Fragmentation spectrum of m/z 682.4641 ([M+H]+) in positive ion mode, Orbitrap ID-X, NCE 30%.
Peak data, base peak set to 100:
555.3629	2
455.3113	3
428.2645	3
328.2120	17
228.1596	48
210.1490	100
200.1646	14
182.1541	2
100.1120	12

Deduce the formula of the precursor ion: C36H64N3O9+. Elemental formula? C36H63N3O9. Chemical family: Depsipeptides. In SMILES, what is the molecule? C1(C(C)CC)C(=O)OC(C(C)C)C(=O)N(C)C(C(C)CC)C(=O)OC(C(C)C)C(=O)N(C)C(C(C)CC)C(=O)OC(C(C)C)C(=O)N1C. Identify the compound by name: Enniatin A. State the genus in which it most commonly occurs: Fusarium.
